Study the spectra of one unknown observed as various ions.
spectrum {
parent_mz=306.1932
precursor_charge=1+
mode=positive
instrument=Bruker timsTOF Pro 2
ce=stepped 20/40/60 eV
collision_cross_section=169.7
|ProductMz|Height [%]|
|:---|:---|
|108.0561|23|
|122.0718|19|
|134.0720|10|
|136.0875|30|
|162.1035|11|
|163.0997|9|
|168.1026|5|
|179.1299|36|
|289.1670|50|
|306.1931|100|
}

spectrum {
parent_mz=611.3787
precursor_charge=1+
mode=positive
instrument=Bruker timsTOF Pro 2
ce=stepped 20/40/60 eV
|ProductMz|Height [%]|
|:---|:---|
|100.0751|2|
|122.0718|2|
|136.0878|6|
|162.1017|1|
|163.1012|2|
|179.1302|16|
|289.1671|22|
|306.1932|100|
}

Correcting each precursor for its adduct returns 305.1859 from 306.1932 as [M+H]+, 305.1857 from 611.3787 as [2M+H]+.
Q: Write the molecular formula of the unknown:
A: C15H23N5O2
Q: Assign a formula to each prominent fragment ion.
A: from the [M+H]+ precursor, 289.1670 C15H21N4O2+; 179.1299 C9H15N4+; 136.0875 C7H10N3+; 122.0718 C6H8N3+; 108.0561 C5H6N3+
Q: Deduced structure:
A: NCC1CCC(C(=O)N2CCCN(c3ncccn3)CC2)O1
